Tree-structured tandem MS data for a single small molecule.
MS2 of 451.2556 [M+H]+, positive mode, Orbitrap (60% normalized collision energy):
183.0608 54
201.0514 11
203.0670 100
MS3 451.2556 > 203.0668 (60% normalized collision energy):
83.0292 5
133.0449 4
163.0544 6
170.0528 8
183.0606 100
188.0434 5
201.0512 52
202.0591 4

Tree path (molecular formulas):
C28H33F2N2O+ -(C15H24N2O)-> C13H9F2+
Which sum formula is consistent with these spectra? C28H32F2N2O
Ontology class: Benzene and substituted derivatives / Diphenylmethanes
Inferred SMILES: Fc1ccc(C(OCCN2CCN(CCCc3ccccc3)CC2)c2ccc(F)cc2)cc1
Which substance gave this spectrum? Vanoxerine
